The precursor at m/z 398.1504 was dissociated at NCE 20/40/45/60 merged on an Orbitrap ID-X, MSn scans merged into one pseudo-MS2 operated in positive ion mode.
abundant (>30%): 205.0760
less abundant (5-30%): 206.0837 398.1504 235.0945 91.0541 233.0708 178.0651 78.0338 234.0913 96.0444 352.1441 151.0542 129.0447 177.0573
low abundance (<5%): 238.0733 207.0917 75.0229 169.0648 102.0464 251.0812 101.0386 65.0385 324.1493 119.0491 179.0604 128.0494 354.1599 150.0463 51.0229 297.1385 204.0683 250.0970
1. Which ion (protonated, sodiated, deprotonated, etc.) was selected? [M+H]+
2. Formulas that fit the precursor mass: C24H19N3O3 (+1.2 ppm), C11H26F2N3O8P (+1.4 ppm), C16H20F5N3O3 (+1.6 ppm), C12H19F4N9S (+2.8 ppm); 61 CHNOPSFCl formulas within 5 ppm
3. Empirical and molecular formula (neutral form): C24H19N3O3
4. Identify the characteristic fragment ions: 91.0541 = benzyl/tropylium
5. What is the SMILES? O=C(NC(Cc1ccccc1)C(=O)O)c1cc(-c2ccccn2)nc2ccccc12
